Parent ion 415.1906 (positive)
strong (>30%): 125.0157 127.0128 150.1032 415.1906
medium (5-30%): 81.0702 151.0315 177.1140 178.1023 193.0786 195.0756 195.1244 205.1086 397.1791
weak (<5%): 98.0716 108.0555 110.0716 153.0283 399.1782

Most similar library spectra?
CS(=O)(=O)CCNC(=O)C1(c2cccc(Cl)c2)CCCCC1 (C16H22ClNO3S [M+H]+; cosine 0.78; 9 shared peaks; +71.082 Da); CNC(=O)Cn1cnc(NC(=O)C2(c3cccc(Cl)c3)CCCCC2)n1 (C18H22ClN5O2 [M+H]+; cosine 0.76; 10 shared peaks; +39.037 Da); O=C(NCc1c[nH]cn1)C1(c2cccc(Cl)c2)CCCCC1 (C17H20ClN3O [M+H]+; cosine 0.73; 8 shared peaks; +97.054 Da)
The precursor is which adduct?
[M+H]+
Top-ranked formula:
C22H27ClN4O2
Can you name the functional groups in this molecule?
amide; lactam; benzene ring; pyrazole; aryl chloride
Which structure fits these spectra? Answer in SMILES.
Cn1ccc(N2CCCC(NC(=O)C3(c4cccc(Cl)c4)CCCCC3)C2=O)n1
Which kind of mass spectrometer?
Bruker timsTOF Pro 2
CE:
20/40/60 eV combined
CCS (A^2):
198.9
